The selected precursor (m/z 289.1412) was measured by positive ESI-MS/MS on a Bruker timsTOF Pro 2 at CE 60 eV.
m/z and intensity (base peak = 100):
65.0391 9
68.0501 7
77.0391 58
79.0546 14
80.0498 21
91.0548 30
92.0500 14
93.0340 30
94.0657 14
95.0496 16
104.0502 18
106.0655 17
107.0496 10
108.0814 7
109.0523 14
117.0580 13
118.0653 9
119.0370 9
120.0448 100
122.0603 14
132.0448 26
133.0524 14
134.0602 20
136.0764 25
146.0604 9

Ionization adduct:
[M+H]+
What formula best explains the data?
C13H16N6O2
Best-matching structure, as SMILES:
O=C(Cn1cnnn1)N1CCN(c2ccccc2O)CC1
Compound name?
1-[4-(2-hydroxyphenyl)piperazin-1-yl]-2-(1H-1,2,3,4-tetrazol-1-yl)ethan-1-one
